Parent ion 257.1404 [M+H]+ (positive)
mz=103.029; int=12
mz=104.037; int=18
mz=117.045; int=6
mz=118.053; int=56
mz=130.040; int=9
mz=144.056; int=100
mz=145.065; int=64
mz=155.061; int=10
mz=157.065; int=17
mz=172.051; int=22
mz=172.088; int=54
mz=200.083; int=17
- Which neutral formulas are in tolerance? C14H16N4O (+2.8 ppm), C14H24S2 (+4.6 ppm), C9H16F4N4 (+7.9 ppm), C11H22F2O2S (+8.8 ppm); 14 CHNOPSFCl formulas within 10 ppm
- What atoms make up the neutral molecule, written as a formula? C14H16N4O
- Which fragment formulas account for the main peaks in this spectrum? 172.088 C10H10N3+, 144.056 C8H6N3+, 118.053 C7H6N2+
- Rings/DBs: 9
- What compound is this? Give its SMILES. N#Cc1ccc(N2CCCC2C(=O)NC2CC2)cn1
- Instrument: Bruker timsTOF Pro 2
- Collision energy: 40 eV
- CCS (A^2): 164.9
